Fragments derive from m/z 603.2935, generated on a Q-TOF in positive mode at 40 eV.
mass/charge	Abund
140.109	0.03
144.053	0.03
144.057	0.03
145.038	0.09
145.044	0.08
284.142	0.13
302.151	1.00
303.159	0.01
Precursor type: [2M+H]+. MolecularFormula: C16H19N3O3. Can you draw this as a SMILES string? O=C(NC1CC(O)C12CCOCC2)c1c[nH]c2cccnc12. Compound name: N-[(1R,3R)-3-hydroxy-7-oxaspiro[3.5]nonan-1-yl]-1H-pyrrolo[3,2-b]pyridine-3-carboxamide.
